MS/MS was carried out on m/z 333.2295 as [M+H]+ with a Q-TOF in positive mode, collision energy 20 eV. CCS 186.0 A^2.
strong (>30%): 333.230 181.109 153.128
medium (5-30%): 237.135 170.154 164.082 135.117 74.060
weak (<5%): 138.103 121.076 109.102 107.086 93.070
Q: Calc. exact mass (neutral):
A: 332.2212
Q: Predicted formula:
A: C18H28N4O2
Q: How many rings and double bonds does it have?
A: 7
Q: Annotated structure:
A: O=C(NC1CCc2[nH]ncc2C1)NC1CCOC2(CCCCC2)C1
